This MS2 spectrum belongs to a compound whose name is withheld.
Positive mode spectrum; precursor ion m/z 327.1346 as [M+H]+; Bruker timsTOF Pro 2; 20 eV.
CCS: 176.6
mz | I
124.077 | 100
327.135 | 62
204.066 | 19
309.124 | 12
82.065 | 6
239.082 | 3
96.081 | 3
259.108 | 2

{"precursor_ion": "C18H19N2O4+", "fragments": "309.124 C18H17N2O3+, 239.082 C14H11N2O2+, 204.066 C11H10NO3+, 124.077 C7H10NO+, 82.065 C5H8N+", "neutral_losses": "H2O (water) to 309.124", "formula": "C18H18N2O4", "rdbe": "11", "groups": "amide; benzene ring; furan", "smiles": "CC(C)c1cnc(COc2cccc(NC(=O)c3ccco3)c2)o1"}
